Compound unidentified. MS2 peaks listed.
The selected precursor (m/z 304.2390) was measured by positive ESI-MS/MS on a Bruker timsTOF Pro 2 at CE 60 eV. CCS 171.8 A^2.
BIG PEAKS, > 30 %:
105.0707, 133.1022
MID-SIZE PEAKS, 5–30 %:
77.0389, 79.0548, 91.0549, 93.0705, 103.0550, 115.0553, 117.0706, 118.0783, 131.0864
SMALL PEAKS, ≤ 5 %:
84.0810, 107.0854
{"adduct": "[M+H]+", "formula": "C18H29N3O", "smiles": "c1c(C)cc(C)c(CNC(=O)N2CCC(CN(C)C)C2)c1C", "name": "3-[(dimethylamino)methyl]-N-[(2,4,6-trimethylphenyl)methyl]pyrrolidine-1-carboxamide"}
